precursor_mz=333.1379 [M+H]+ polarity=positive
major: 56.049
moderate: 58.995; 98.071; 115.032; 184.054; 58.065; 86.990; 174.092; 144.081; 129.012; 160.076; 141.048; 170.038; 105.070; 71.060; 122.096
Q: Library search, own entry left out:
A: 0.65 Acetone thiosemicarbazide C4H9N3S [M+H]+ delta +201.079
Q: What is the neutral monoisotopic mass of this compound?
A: 332.1307
Q: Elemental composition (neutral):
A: C16H20N4O2S
Q: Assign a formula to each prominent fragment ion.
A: 98.071 C4H8N3+, 58.995 C2H3S+, 56.049 C3H6N+
Q: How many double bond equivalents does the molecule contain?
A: 9
Q: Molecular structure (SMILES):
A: CC(C)=NNC1=NC(=O)C(CC(=O)Nc2cc(C)cc(C)c2)S1
Q: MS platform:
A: Orbitrap ID-X
Q: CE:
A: NCE 60%
